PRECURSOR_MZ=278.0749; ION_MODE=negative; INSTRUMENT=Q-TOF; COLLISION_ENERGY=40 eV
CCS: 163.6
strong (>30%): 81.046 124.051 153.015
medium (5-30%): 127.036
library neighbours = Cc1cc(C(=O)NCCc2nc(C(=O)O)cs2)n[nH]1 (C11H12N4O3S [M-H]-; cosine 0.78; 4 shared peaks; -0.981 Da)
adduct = [M-H]-
neutral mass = 279.0819
formula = C13H11F2N3O2
fragments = 153.015 C8H3F2O-, 127.036 C7H5F2-, 124.051 C5H6N3O-, 81.046 C4H5N2-
smiles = c1cc(F)c(F)cc1CC(=O)Nc1cc(C)[nH]c(=O)n1
